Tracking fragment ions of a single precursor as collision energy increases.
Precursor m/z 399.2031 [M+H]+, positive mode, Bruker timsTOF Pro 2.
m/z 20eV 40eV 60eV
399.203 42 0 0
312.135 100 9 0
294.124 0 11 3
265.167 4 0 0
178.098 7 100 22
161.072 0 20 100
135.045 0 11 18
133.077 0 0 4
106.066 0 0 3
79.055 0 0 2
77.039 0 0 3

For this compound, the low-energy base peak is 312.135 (C17H18N3O3+) and the high-energy base peak is 161.072 (C9H9N2O+).
Q: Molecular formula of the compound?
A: C21H26N4O4
Q: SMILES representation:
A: Cc1cccc(C(=O)NCC2CCn3ncc(C(=O)N4CCOCC4)c3C2)c1O
